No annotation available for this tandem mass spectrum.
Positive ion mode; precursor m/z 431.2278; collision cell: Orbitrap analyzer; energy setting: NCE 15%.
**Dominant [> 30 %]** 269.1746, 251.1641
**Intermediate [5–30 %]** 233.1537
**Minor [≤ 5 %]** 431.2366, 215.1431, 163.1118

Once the [M+H]+ adduct is accounted for, M = 431.2278 - 1.0073 = 430.2205 Da.
How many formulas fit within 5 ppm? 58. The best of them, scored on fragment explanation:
C16H31N8O4P -0.2 ppm, 100%
C21H34O9 +0.6 ppm, 99%
C17H31ClN8O3 -0.6 ppm, 100%
C22H30N4O5 -2.5 ppm, 100%
Parsimony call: C21H34O9 (+0.6 ppm, RDBE 5) beats C22H30N4O5, which covers the fragments equally but needs more heteroatom kinds.
How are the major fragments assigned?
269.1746 C15H25O4+, loss of an anhydrohexose (C6H10O5)
251.1641 C15H23O3+, loss of a hexose (C6H12O6)
233.1537 C15H21O2+, loss of C6H14O7
Bond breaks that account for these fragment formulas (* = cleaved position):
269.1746 *OC1CC(C)C2CC(=O)C(C)=C2CC1(O)C(C)(C)O
251.1641 *C1CC(C)C2CC(=O)C(C)=C2CC1(O)C(C)(C)O
Note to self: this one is CC1=C2CC(O)(C(C)(C)O)C(OC3OC(CO)C(O)C(O)C3O)CC(C)C2CC1=O, C21H34O9.
NP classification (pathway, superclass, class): Terpenoids > Sesquiterpenoids > Guaiane sesquiterpenoids
Name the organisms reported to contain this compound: Gardenia jasminoides
